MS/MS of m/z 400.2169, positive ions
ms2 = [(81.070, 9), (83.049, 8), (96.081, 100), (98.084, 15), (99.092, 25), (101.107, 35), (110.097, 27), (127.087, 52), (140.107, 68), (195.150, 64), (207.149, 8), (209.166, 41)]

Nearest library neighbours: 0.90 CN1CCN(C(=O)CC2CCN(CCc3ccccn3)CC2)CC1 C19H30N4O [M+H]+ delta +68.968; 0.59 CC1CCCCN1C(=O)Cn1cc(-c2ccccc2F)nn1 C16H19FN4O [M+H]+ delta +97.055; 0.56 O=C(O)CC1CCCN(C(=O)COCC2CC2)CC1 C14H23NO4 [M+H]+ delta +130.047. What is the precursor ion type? [M+H]+. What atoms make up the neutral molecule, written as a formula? C21H29N5OS. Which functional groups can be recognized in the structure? amide, tertiary amine, benzene ring, piperidine, piperazine. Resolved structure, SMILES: CN1CCN(C(=O)CC2CCN(Cc3nnc(-c4ccccc4)s3)CC2)CC1. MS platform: Bruker timsTOF Pro 2. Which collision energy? 60 eV. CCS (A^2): 203.1.
